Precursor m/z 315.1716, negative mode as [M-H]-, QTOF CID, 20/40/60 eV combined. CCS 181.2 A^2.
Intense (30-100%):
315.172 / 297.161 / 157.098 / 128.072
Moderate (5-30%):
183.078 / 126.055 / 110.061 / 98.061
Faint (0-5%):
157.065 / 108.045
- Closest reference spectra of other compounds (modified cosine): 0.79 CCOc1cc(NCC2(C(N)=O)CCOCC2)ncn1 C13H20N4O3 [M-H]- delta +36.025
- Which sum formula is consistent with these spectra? C18H24N2O3
- Structural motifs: amide; benzene ring
- Tentative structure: NC(=O)C1(CNC(=O)Cc2ccc3c(c2)CCC3)CCOCC1
- Compound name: 4-{[2-(2,3-dihydro-1H-inden-5-yl)acetamido]methyl}oxane-4-carboxamide
